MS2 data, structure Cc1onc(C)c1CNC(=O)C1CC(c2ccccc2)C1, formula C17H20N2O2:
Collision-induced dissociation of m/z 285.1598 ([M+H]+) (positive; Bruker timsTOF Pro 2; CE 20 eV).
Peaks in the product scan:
m/z (Th) | Abund [%]
--- | ---
68.049 | 6
86.060 | 3
98.060 | 85
100.076 | 3
110.060 | 77
131.086 | 55
159.081 | 30
176.107 | 26
188.107 | 3
243.149 | 3
256.133 | 7
285.160 | 100
